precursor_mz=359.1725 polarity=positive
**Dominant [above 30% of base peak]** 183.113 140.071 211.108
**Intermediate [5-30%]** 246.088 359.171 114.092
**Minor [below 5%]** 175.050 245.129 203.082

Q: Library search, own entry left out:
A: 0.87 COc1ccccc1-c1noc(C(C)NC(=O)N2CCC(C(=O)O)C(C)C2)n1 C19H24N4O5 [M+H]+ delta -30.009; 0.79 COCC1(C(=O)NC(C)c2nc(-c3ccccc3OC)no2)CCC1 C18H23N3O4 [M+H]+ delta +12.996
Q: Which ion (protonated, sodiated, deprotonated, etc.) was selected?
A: [M+H]+
Q: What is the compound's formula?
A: C18H22N4O4
Q: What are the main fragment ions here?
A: 246.088 C12H12N3O3+; 183.113 C9H15N2O2+; 140.071 C7H10NO2+; 114.092 C6H12NO+
Q: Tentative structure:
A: CC(NC(=O)N1CC2CCC(C1)O2)c1nc(-c2ccccc2OC)no1
Q: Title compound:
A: N-{1-[3-(2-methoxyphenyl)-1,2,4-oxadiazol-5-yl]ethyl}-8-oxa-3-azabicyclo[3.2.1]octane-3-carboxamide
Q: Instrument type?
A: Bruker timsTOF Pro 2
Q: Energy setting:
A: 20 eV
